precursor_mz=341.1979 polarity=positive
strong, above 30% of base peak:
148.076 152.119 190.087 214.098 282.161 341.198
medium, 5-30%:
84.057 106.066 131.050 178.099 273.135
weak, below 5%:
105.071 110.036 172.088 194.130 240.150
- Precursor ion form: [M+H]+
- neutral_monoisotopic_mass: 340.1899
- Formulas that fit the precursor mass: C19H24N4O2 (+2.1 ppm), C13H29ClN4O4 (+8.5 ppm), C16H25F5N2 (-9.3 ppm); 39 CHNOPSFCl formulas within 10 ppm
- Composition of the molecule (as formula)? C19H24N4O2
- SMILES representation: CC(=O)NC(CC(=O)Nc1ccnn1C1CCCC1)c1ccccc1
- Any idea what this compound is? N-(1-cyclopentyl-1H-pyrazol-5-yl)-3-acetamido-3-phenylpropanamide
- Instrument: Bruker timsTOF Pro 2
- Which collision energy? 20 eV
- Collision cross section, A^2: 186.3
